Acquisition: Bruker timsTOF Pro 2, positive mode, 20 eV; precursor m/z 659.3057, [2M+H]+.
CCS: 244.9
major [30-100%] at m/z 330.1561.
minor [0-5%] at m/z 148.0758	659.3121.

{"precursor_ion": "C32H39N10O6+", "fragments": "330.1561 C16H20N5O3+, 148.0758 C9H10NO+", "formula": "C16H19N5O3", "groups": "amide, secondary amine, benzene ring, pyrazole", "smiles": "CNC(=O)Cn1cc(NC(=O)C2NCCOc3ccccc32)cn1"}
